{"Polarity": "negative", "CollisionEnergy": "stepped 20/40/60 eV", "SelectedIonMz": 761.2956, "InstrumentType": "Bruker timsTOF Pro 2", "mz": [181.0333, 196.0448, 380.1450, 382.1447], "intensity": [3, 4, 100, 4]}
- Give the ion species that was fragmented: [2M-H]-
- Identify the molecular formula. C21H23N3O2S
- Can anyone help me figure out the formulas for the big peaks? 196.0448 C9H10NO2S-
- Double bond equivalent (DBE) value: 12
- Connectivity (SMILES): c1(S(=O)(=O)N2CCC(c3nc4ccccc4[nH]3)CC2)ccc2c(c1)CCC2
